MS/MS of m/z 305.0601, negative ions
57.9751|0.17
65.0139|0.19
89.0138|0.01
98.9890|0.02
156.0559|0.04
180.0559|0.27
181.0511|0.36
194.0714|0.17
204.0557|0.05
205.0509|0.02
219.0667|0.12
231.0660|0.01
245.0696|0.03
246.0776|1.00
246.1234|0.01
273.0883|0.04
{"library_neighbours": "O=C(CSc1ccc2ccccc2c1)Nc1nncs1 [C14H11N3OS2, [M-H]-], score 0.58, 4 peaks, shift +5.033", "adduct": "[M-H]-", "formula": "C15H10N6S", "fragments": "204.0557 C13H6N3-; 194.0714 C12H8N3-", "smiles": "Cc1cc(Sc2ncn[nH]2)n2c(nc3ccccc32)c1C#N", "instrument": "Orbitrap ID-X", "collision_energy": "60% (normalized)"}
